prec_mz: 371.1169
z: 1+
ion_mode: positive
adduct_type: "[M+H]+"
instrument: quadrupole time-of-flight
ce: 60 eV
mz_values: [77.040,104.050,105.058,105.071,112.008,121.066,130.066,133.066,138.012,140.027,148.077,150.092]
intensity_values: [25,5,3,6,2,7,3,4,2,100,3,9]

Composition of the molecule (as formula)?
C20H19ClN2O3
Identify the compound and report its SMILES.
O=C(C1CC(=O)N(c2ccccc2Cl)C1)N1CCc2ccc(O)cc2C1
